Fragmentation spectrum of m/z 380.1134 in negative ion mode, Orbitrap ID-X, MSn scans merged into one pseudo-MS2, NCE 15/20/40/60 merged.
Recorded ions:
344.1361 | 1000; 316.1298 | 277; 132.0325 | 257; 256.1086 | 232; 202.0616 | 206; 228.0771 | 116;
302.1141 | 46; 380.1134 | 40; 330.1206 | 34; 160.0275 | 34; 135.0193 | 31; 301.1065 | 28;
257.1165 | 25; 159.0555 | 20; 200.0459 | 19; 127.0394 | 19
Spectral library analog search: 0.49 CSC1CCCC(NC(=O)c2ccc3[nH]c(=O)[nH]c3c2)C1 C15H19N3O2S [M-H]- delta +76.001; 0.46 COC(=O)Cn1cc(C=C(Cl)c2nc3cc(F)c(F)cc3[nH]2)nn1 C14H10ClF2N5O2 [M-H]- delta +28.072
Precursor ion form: [M+Cl]-
Candidate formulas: C16H19N5O4 (+0.9 ppm), C12H24FNO9 (+1.4 ppm), C10H20N9O3P (+3.8 ppm); 29 CHNOPSFCl formulas within 5 ppm
Write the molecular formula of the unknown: C16H19N5O4
Parent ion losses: ClH (hydrogen chloride) to 344.1361
Proposed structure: COc1ccc(C(=O)NC2CCC(C(=O)O)CC2)cc1-n1cnnn1
